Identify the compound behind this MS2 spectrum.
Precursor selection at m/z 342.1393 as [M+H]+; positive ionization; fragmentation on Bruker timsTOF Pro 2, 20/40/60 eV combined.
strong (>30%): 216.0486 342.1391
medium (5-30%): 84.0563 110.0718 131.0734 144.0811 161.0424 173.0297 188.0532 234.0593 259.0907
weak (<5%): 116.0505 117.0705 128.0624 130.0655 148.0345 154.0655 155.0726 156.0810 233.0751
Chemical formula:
C17H19N5OS
Deduced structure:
Cc1ccc(-c2nc(C(=O)NC(C)c3nncn3C)cs2)c(C)c1
Name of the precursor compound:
2-(2,4-dimethylphenyl)-N-[1-(4-methyl-4H-1,2,4-triazol-3-yl)ethyl]-1,3-thiazole-4-carboxamide
